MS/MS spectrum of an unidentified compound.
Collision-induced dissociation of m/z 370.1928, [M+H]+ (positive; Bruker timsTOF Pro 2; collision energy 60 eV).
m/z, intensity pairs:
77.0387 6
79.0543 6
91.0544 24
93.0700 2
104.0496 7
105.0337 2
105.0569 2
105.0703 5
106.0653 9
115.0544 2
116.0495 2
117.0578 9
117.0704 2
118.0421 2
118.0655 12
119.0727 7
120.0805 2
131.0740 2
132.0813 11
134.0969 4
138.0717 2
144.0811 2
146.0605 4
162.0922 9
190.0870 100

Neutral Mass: 369.1853
Diagnostic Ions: 77.0387 = phenyl
Formula: C21H24FN3O2
Groups: amide, aniline nitrogen, benzene ring, piperazine, morpholine, aryl fluoride
Name: 4-{4-[4-(2-fluorophenyl)piperazine-1-carbonyl]phenyl}morpholine
Smiles: O=C(c1ccc(N2CCOCC2)cc1)N1CCN(c2ccccc2F)CC1
